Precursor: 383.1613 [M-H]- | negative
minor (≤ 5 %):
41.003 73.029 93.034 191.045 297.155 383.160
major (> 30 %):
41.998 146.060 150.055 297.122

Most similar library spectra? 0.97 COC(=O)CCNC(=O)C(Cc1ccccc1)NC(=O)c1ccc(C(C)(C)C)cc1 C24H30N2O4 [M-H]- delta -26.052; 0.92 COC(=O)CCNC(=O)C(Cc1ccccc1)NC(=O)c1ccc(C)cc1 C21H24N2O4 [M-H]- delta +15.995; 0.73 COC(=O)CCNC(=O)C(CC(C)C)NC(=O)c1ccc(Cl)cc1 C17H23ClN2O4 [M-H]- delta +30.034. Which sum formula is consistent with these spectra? C21H24N2O5. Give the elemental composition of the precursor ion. C21H23N2O5-. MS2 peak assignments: 41.998 CNO-. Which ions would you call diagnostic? 41.998 = cyanate. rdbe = 11. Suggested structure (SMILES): COC(=O)CCNC(=O)C(Cc1ccccc1)NC(=O)c1ccc(OC)cc1. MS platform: Orbitrap ID-X. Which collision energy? stepped or merged NCE 15/20/60.
